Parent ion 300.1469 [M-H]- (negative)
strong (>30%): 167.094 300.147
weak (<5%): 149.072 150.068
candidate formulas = C15H19N5O2 (+1.0 ppm), C12H20FN5O3 (-2.8 ppm), C9H21F2N5O4 (-6.6 ppm), C10H25FN3O4P (-8.3 ppm); 23 CHNOPSFCl formulas within 10 ppm
formula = C15H19N5O2
fragments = 167.094 C7H11N4O-
rdbe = 9
smiles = O=C(CCc1ccccn1)N1CCC(c2nc(=O)[nH][nH]2)CC1
instrument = Bruker timsTOF Pro 2
collision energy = stepped 20/40/60 eV
ccs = 170.1
